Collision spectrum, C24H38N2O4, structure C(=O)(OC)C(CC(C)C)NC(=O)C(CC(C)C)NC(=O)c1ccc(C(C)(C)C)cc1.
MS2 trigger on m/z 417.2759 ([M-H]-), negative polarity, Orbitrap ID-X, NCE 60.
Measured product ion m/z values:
major [> 30 %]: m/z 41.9981 [CNO-],107.0373
moderate [5–30 %]: m/z 133.0655,134.0244,134.0608,160.0765 [C10H10NO-],174.0921 [C11H12NO-],176.1077 [C11H14NO-]
minor [≤ 5 %]: m/z 44.9978 [CHO2-],91.0549,147.0813 [C10H11O-]
